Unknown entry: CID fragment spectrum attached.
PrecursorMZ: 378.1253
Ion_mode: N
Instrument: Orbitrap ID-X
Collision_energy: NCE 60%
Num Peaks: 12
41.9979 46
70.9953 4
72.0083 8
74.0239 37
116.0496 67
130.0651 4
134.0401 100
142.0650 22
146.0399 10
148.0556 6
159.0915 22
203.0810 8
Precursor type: [M-H]-. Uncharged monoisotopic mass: 379.1332. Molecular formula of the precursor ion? C21H17FN3O3-. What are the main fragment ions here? 134.0401 C8H5FN-, 116.0496 C8H6N-, 41.9979 CNO-. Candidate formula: C21H18FN3O3. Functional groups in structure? carboxylic acid; amide; benzene ring; indole; aryl fluoride. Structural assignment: O=C(Cn1ccc2ccc(F)cc21)NC(Cc1c[nH]c2ccccc12)C(=O)O.
